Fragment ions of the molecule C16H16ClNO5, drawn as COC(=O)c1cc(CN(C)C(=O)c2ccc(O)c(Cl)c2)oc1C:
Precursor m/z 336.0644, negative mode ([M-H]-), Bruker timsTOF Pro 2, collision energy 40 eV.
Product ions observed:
+, 0-5% at m/z 135.0325	182.0825.
++, 5-30% at m/z 108.0452	184.0169.
+++, 30-100% at m/z 91.0184	125.9881	148.0403	150.0561	153.9826	182.0013.
CCS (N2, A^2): 186.7
